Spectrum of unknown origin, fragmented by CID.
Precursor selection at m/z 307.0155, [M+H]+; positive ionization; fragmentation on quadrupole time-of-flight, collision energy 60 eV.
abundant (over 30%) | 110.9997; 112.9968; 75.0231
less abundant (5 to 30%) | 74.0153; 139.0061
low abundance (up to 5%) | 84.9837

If [M+H]+ is correct, the neutral compound is 307.0155 - 1.0073 = 306.0082 Da.
With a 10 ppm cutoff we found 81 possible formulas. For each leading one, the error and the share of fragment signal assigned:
C8H5ClF2N6O3 +0.8 ppm, 100%
C11H6F4N2O2S -1.3 ppm, 100%
C10H9Cl2FN4O2 -1.4 ppm, 100%
C10H11ClN2O5S +1.6 ppm, 100%
C8H10N4O5S2 -3.4 ppm, 100%
C10H11ClN2O5S or C8H10N4O5S2? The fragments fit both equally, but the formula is C10H11ClN2O5S (+1.6 ppm, RDBE 6).
Main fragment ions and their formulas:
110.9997 C6H4Cl+, loss of C4H8N2O5S
75.0231 C6H3+, loss of C4H9ClN2O5S
74.0153 C6H2+, loss of C4H10ClN2O5S
Best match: 2-[2-(2-chlorobenzenesulfonamido)acetamido]acetic acid (C10H11ClN2O5S), SMILES c1(S(=O)(=O)NCC(=O)NCC(=O)O)ccccc1Cl
